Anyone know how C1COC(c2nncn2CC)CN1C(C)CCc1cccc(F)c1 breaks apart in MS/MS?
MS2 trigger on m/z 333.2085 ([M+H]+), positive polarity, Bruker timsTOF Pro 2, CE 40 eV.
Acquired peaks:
* 70.041 46 C2H4N3+
* 72.046 60 C3H6NO+
* 84.057 136 C3H6N3+
* 86.061 513 C4H8NO+
* 98.072 313 C4H8N3+
* 109.046 999 C7H6F+
* 110.072 147
* 112.052 34 C4H6N3O+
* 112.088 467 C5H10N3+
* 114.092 37 C6H12NO+
* 124.088 98
* 126.067 54 C5H8N3O+
* 128.083 169 C5H10N3O+
* 140.083 48 C6H10N3O+
* 154.098 162 C7H12N3O+
* 155.094 57 C6H11N4O+
* 183.125 876 C8H15N4O+
* 222.130 54 C13H17FNO+
* 236.146 71 C14H19FNO+
* 333.210 90 C18H26FN4O+
Ion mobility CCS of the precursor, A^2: 176.2
